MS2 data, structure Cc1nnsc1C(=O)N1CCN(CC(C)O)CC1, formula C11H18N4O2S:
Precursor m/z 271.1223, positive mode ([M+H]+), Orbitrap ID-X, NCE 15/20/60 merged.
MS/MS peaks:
143.1178[999] [C7H15N2O+]
98.9896[369]
84.0679[307] [C4H8N2+]
70.9947[146]
140.0527[79]
83.0601[62] [C4H7N2+]
243.1165[54]
56.0493[54] [C3H6N+]
271.1228[53] [C11H19N4O2S+]
168.0478[47]
99.0914[33] [C5H11N2+]
59.0489[31] [C3H7O+]
44.9792[30]
70.0648[29] [C4H8N+]
156.0476[27]
114.0910[25] [C6H12NO+]
